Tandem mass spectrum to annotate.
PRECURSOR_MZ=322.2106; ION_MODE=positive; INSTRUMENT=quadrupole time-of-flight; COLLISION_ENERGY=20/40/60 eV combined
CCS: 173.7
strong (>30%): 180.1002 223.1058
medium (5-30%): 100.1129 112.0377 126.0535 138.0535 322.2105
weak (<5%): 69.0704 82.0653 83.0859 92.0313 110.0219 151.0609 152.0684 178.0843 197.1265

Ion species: [M+H]+
Write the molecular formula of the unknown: C15H26F3N3O
IHD? 3
Give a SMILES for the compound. CC1(CNC(=O)NCC2CCN(CC(F)(F)F)CC2)CCC1
